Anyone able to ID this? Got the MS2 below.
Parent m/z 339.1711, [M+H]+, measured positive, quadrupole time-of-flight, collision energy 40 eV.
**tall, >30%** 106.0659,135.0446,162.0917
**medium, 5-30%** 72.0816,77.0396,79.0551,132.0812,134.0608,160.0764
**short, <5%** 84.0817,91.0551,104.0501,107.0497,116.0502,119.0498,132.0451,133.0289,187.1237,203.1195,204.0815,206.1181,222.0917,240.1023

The [M+H]+ assignment implies a neutral mass of 339.1711 - 1.0073 = 338.1638 Da.
10 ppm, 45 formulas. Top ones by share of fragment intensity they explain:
C20H22N2O3 +2.3 ppm, 100%
C14H23N6O2P +5.4 ppm, 100%
C13H19FN8O2 +6.9 ppm, 100%
Coverage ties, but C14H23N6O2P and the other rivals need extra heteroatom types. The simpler C20H22N2O3 is right (+2.3 ppm; RDBE 11).
Which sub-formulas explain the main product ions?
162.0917 C10H12NO+, loss of C10H11NO2
160.0764 C10H10NO+, loss of C10H13NO2
135.0446 C8H7O2+, loss of C12H16N2O
134.0608 C8H8NO+, loss of C12H15NO2
106.0659 C7H8N+, loss of C13H15NO3
79.0551 C6H7+, loss of C14H16N2O3
72.0816 C4H10N+, loss of C16H13NO3
Give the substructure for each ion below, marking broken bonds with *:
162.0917 *C1CCN(c2ccccc2)C1=O
160.0764 *C1CCN(c2ccccc2)C1=O
135.0446 *Cc1ccccc1C(=O)O
134.0608 *CN(C(*)=O)c1ccccc1
The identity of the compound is CCN(Cc1ccccc1C(=O)O)C1CCN(c2ccccc2)C1=O, formula C20H22N2O3.
